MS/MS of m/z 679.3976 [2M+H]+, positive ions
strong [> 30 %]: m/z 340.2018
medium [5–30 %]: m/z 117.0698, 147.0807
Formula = C20H25N3O2
Smiles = Cc1nn(Cc2cccc3c2CCOC3)c(C)c1C1CCCC(=O)N1
Instrument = Bruker timsTOF Pro 2
Collision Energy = stepped 20/40/60 eV
Ccs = 256.7
